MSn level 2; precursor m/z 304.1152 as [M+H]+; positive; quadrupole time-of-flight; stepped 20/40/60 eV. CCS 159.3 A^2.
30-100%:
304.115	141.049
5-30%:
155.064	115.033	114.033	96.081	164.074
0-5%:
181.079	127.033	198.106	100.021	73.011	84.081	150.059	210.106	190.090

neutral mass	303.1075
formula	C12H21N3O2S2
precursor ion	C12H22N3O2S2+
fragments	164.074 C6H14NO2S+, 155.064 C7H11N2S+, 141.049 C6H9N2S+, 115.033 C4H7N2S+, 96.081 C6H10N+
rdbe	4
name	4-(2-methanesulfonylethyl)-2-methyl-1-(4-methyl-1,3-thiazol-2-yl)piperazine
smiles	Cc1csc(N2CCN(CCS(C)(=O)=O)CC2C)n1
